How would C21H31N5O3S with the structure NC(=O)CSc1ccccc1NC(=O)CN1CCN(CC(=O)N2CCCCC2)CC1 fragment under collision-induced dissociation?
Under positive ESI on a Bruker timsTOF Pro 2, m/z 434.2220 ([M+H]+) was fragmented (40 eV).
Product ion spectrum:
101.106 (114) "C5H13N2+"
111.093 (1000) "C6H11N2+"
206.030 (102)
224.178 (246)
Collision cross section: 205.9
